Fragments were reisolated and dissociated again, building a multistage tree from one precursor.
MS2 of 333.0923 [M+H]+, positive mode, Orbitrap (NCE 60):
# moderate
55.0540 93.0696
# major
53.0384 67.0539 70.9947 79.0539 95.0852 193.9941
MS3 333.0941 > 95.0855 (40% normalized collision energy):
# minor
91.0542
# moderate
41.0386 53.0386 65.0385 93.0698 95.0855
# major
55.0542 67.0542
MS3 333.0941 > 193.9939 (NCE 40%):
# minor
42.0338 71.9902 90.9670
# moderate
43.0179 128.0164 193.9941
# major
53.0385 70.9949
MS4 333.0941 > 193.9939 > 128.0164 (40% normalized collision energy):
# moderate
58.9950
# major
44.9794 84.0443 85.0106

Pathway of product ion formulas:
C13H21N2O4S2+ -(C6H10N2O4S2)-> C7H11+
Question: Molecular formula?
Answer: C13H20N2O4S2
Question: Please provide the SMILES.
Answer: Cc1nc(S(=O)(=O)NC(=O)CCC2CCOCC2)sc1C
